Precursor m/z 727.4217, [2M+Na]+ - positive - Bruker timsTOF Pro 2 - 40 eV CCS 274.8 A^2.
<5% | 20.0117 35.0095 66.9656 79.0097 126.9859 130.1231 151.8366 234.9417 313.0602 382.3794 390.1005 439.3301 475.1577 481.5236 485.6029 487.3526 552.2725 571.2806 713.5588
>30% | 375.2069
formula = C22H28N2O2
smiles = C(c1ccc(OCC)cc1)N(C)CC(=O)NC1CCCc2ccccc21
